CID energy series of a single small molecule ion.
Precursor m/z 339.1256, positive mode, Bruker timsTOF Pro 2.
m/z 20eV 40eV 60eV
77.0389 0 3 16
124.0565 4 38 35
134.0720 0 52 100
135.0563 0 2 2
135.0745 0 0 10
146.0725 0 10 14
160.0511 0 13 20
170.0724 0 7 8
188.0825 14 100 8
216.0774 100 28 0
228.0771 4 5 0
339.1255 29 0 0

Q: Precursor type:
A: [M+H]+
Q: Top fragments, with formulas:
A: 216.0774 C11H10N3O2+; 160.0511 C8H6N3O+; 124.0565 C7H7FN+; 77.0389 C6H5+
Q: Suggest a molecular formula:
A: C18H15FN4O2
Q: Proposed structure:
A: O=C(Nc1nc2ccccc2[nH]1)C1CC(=O)N(c2ccccc2F)C1
